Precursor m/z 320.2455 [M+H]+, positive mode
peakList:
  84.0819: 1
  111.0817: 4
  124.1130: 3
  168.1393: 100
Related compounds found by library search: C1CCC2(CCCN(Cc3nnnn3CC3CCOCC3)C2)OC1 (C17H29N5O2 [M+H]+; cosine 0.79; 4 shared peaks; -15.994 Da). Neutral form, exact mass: 319.2372. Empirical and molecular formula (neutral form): C17H29N5O. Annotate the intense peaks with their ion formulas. 168.1393 C10H18NO+, 124.1130 C8H14N+, 111.0817 C7H11O+. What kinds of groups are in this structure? tertiary amine; piperidine. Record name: 1-cyclohexyl-5-(1-{octahydro-2H-pyrano[3,2-c]pyridin-6-yl}ethyl)-1H-1,2,3,4-tetrazole. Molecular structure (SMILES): CC(c1nnnn1C1CCCCC1)N1CCC2OCCCC2C1. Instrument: Bruker timsTOF Pro 2. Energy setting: 40 eV.
